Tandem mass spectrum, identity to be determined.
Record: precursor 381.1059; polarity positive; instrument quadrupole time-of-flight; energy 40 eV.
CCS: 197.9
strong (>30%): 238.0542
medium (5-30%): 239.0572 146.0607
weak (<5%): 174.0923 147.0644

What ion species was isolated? [M+H]+. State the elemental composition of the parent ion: C16H21N4O3S2+. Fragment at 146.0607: C9H8NO+. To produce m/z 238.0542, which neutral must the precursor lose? C5H9N3S. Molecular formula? C16H20N4O3S2. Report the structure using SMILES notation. O=C(Nc1nnc(C(C)C)s1)c1ccc(N2CCCS2(=O)=O)cc1C.
